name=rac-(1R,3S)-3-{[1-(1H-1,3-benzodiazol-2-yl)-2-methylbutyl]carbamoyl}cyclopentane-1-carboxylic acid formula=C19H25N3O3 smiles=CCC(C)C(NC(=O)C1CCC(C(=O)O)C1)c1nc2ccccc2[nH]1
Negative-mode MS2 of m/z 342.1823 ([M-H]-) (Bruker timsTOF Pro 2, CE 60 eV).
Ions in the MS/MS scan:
70.0300, int 2 "C3H4NO-"
93.0343, int 2 "C6H5O-"
95.0501, int 5 "C6H7O-"
112.0773, int 35 "C6H10NO-"
117.0460, int 100 "C7H5N2-"
130.0534, int 7 "C8H6N2-"
138.0567, int 53 "C7H8NO2-"
139.0399, int 3 "C7H7O3-"
144.0574, int 42 "C8H6N3-"
156.0672, int 24 "C7H10NO3-"
157.0762, int 10 "C10H9N2-"
170.0849, int 8 "C11H10N2-"
185.1074, int 12 "C12H13N2-"
202.1355, int 44 "C12H16N3-"
CCS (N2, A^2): 184.8
